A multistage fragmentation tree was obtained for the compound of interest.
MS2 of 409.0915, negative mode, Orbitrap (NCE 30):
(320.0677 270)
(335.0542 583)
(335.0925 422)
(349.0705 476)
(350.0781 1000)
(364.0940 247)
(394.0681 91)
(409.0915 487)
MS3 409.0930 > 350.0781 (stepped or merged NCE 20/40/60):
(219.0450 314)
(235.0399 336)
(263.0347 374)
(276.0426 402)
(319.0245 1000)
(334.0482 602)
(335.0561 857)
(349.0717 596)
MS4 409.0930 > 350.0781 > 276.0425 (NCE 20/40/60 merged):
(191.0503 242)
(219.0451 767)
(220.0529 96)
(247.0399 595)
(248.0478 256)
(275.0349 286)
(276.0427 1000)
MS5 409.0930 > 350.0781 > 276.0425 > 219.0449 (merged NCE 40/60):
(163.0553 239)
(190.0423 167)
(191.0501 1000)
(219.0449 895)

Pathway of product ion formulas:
C22H17O8- -(C2H3O2)-> C20H14O6-
{"adduct": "[M-H]-", "formula": "C22H18O8", "np_class": "Shikimates and Phenylpropanoids / Lignans / Arylnaphthalene and aryltetralin lignans", "smiles": "COc1cc(-c2c3c(c(O)c4cc5c(cc24)OCO5)COC3=O)cc(OC)c1OC", "name": "Dehydropodophyllotoxin"}
